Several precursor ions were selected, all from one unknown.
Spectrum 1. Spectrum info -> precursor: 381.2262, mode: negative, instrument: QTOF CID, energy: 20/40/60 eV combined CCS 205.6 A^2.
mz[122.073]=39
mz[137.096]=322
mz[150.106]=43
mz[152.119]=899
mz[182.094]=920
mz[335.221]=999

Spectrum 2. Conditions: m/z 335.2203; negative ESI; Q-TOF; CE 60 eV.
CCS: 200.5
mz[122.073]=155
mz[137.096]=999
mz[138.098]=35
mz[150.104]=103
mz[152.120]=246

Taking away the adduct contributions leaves 336.2280 from 381.2262 as [M+HCOO]-, 336.2276 from 335.2203 as [M-H]-.
Give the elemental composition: C16H28N6O2. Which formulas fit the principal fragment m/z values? from the [M-H]- precursor, 152.120 C8H14N3-; 150.104 C8H12N3-; 122.073 C6H8N3-. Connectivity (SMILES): Cn1nc(C(C)(C)C)cc1NC(=O)NC1CCN(CC(N)=O)CC1.
